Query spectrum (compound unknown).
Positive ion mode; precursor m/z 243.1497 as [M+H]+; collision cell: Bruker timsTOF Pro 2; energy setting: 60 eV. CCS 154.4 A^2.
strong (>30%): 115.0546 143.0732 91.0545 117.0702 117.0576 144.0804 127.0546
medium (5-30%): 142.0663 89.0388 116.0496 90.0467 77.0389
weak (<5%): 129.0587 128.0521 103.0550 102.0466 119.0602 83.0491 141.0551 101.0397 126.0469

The [M+H]+ assignment implies a neutral mass of 243.1497 - 1.0073 = 242.1424 Da.
10 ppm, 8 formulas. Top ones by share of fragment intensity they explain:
C15H18N2O +2.1 ppm, 99%
C12H19FN2O2 -2.6 ppm, 22%
C13H23O2P -4.7 ppm, 17%
C9H20F2N2O3 -7.3 ppm, 1%
C8H15FN8 +8.5 ppm, 96%
C15H18N2O accounts for the largest share of fragment intensity and is selected (+2.1 ppm, RDBE 8).
My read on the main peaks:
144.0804 C10H10N+, loss of C5H9NO
143.0732 C10H9N+, loss of C5H10NO
117.0576 C8H7N+, loss of C7H12NO
115.0546 C9H7+, loss of C6H12N2O
91.0545 C7H7+, loss of C8H12N2O; benzyl/tropylium
The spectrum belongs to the C15H18N2O compound CC1CC1C(=O)NCCc1ccc2[nH]ccc2c1.
